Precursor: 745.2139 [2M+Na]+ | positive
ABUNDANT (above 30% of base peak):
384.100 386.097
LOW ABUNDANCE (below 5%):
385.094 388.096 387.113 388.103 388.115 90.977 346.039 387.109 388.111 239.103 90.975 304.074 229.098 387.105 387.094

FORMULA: C16H24ClNO4S
GROUPS: sulfonamide, benzene ring, morpholine, aryl chloride
NAME: 4-(5-chloro-4-methyl-2-propoxybenzenesulfonyl)-2,6-dimethylmorpholine
SMILES: CCCOc1cc(C)c(Cl)cc1S(=O)(=O)N1CC(C)OC(C)C1
INSTRUMENT: Bruker timsTOF Pro 2
COLLISION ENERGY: 60 eV
CCS: 270.4
